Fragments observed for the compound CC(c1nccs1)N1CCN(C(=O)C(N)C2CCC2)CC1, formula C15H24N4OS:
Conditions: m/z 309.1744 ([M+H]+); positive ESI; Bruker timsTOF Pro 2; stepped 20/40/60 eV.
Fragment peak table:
SMALL PEAKS (0-5%)	114.116 [C6H14N2+],121.065 [C8H9O+],198.160 [C10H20N3O+]
MID-SIZE PEAKS (5-30%)	70.066 [C4H8N+],112.021 [C5H6NS+],139.087 [C7H11N2O+],198.107 [C9H16N3S+],309.174 [C15H25N4OS+]
BIG PEAKS (30-100%)	84.082 [C5H10N+],113.108 [C6H13N2+],224.176 [C12H22N3O+]
